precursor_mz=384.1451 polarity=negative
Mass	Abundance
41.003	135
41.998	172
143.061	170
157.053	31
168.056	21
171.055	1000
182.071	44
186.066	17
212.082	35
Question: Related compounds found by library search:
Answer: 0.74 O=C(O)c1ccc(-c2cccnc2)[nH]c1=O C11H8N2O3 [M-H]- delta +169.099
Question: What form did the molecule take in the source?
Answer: [M-H]-
Question: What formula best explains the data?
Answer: C22H19N5O2
Question: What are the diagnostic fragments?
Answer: 41.998 = cyanate
Question: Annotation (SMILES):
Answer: O=C(NCCn1nc(-c2ccccc2)ccc1=O)c1cc(-c2ccccc2)n[nH]1
Question: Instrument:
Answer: Orbitrap ID-X
Question: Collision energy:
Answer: NCE 60%
